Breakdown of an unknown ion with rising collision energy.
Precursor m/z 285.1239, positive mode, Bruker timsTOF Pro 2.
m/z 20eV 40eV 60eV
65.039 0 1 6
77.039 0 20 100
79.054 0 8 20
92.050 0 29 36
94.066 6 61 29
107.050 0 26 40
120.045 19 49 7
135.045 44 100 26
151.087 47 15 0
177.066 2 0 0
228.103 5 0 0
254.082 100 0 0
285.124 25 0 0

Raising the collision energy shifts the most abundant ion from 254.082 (C15H12NO3+) to 77.039 (C6H5+).
{"adduct": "[M+H]+", "fragments": "254.082 C15H12NO3+; 151.087 C8H11N2O+; 135.045 C8H7O2+; 120.045 C7H6NO+; 107.050 C7H7O+; 94.066 C6H8N+; 92.050 C6H6N+; 79.054 C6H7+", "formula": "C16H16N2O3", "name": "2-hydroxy-5-methyl-N-[3-(methylcarbamoyl)phenyl]benzamide", "smiles": "CNC(=O)c1cccc(NC(=O)c2cc(C)ccc2O)c1"}
